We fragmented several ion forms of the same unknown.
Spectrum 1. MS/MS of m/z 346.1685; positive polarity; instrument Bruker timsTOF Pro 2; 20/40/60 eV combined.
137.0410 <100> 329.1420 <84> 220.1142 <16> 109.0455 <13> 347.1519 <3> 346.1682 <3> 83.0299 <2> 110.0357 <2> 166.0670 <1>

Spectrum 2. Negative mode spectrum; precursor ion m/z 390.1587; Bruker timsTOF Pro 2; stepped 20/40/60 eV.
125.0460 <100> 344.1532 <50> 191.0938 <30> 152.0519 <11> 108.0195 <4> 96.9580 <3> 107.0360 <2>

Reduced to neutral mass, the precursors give 345.1612 from 346.1685 as [M+H]+; 345.1605 from 390.1587 as [M+HCOO]-.
{"formula": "C17H20FN5O2", "fragments": "from the [M+H]+ precursor, 329.1420 C17H18FN4O2+, 220.1142 C13H15FNO+, 137.0410 C8H6FO+, 109.0455 C7H6F+", "smiles": "Cc1cccc(C(=O)N2CCC(n3cnc(C(N)=O)c3N)CC2)c1F", "name": "5-amino-1-[1-(2-fluoro-3-methylbenzoyl)piperidin-4-yl]-1H-imidazole-4-carboxamide"}
